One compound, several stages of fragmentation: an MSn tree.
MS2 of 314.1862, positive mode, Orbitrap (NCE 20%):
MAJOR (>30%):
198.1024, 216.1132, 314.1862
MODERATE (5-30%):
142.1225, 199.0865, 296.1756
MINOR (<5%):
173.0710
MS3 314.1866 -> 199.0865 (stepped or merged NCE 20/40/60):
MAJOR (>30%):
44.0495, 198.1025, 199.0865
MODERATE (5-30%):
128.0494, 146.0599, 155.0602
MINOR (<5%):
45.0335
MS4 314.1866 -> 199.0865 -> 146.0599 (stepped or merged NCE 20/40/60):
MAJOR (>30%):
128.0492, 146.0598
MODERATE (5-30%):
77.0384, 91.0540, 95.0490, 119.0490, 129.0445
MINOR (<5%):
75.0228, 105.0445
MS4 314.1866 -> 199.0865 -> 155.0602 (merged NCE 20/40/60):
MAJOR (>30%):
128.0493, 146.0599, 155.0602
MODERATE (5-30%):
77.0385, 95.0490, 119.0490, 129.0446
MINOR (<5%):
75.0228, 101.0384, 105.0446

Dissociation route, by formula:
C18H24N3O2+ -(C6H13NO)-> C12H11N2O+ -(C3H3N)-> C9H8NO+
C18H24N3O2+ -(C6H13NO)-> C12H11N2O+ -(C2H4O)-> C10H7N2+
Adduct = [M+H]+
Formula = C18H23N3O2
Smiles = C(CC(C)C)C(=O)NCCNC(=O)c1ccc2ccccc2n1
